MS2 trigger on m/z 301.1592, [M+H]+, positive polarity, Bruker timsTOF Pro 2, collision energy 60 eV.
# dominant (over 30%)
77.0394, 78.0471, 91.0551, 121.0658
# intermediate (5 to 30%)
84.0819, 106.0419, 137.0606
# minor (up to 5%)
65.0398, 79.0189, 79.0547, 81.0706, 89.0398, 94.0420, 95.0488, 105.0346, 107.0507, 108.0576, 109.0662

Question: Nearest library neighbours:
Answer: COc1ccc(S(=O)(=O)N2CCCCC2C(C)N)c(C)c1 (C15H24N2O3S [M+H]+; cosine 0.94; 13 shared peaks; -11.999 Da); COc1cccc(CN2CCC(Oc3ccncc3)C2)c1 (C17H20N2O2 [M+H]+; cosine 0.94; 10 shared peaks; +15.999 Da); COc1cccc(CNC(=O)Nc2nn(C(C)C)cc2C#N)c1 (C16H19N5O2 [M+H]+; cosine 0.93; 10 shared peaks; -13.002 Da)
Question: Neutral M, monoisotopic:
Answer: 300.1508
Question: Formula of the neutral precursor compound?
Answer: C14H24N2O3S
Question: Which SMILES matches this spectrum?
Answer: CCC(N)(CC)CNS(=O)(=O)c1ccc(OC)cc1C
Question: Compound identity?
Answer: N-(2-amino-2-ethylbutyl)-4-methoxy-2-methylbenzene-1-sulfonamide
